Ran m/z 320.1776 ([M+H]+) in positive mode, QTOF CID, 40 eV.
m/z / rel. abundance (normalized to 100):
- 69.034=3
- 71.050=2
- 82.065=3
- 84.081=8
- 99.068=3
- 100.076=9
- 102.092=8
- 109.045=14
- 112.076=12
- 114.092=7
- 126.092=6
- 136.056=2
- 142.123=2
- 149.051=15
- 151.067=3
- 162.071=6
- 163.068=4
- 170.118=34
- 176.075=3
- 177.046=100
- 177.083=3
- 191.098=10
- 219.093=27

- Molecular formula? C17H22FN3O2
- Output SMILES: c1(C)ccc(-c2noc(CCCN3CCOC(C)C3)n2)cc1F
